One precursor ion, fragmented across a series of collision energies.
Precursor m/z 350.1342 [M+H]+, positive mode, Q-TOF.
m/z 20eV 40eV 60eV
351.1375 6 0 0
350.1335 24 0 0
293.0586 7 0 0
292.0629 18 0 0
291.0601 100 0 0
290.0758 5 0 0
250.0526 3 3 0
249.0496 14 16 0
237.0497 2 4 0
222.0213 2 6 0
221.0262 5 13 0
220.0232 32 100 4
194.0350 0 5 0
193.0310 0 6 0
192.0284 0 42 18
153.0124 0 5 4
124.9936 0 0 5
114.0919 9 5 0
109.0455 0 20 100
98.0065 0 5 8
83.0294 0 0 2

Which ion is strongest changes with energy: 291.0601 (C14H12FN2O2S+) at the low end, 109.0455 (C7H6F+) at the high end.
Question: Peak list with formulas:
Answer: 291.0601 C14H12FN2O2S+, 249.0496 C12H10FN2OS+, 220.0232 C11H7FNOS+, 192.0284 C10H7FNS+, 109.0455 C7H6F+
Question: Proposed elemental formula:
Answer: C17H20FN3O2S
Question: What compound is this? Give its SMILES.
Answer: CC(C)NC(=O)CCNC(=O)c1cnc(Cc2ccc(F)cc2)s1
